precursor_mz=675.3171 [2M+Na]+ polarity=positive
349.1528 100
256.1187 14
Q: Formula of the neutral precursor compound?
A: C19H22N2O3
Q: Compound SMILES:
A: CN(C)C(=O)CN(C)C(=O)c1ccc(COc2ccccc2)cc1
Q: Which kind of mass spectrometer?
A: Bruker timsTOF Pro 2
Q: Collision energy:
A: stepped 20/40/60 eV
Q: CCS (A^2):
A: 265.5
